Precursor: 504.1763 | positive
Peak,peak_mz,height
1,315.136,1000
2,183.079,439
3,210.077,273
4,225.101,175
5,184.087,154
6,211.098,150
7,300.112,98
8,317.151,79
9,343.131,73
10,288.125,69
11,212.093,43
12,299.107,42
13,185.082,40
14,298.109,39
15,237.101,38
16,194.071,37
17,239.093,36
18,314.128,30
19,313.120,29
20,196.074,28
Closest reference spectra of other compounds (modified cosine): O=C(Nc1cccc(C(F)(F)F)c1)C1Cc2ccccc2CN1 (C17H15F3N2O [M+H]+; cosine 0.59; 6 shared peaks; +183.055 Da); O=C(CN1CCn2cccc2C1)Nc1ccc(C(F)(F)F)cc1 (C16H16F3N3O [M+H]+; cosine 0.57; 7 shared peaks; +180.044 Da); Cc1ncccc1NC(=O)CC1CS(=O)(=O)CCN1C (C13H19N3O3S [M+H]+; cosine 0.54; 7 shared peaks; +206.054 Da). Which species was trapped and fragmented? [M+H]+. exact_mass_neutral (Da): 503.1681. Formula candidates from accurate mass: C27H31ClFNO3S (-1.4 ppm), C26H20F3N7O (+1.8 ppm), C18H33NO13S (+3.5 ppm); 175 CHNOPSFCl formulas within 5 ppm. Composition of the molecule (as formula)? C26H20F3N7O. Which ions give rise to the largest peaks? 298.109 C18H12N5+; 212.093 C11H10N5+; 210.077 C11H8N5+. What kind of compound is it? Benzene and substituted derivatives / Anilides. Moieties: amide, aniline nitrogen, benzene ring, pyridine, pyrazole, pyrimidine, trifluoromethyl. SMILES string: Cc1ccc(C(=O)Nc2cccc(C(F)(F)F)c2)cc1Nc1nc(-c2cccnc2)nc2nn(C)cc12. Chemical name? NVP-BHG712 isomer. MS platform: Orbitrap ID-X. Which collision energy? 60% (normalized).
